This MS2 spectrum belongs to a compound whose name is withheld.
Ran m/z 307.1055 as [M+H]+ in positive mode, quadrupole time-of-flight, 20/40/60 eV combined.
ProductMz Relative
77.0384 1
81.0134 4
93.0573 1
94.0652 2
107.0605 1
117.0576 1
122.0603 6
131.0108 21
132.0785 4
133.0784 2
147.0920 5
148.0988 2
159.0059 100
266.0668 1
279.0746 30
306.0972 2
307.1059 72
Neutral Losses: C2H4 (ethylene) to 279.0746
Formula: C16H13F3N2O
Smiles: O=C(Nc1ccc2c(c1)CCCN2)c1ccc(F)c(F)c1F
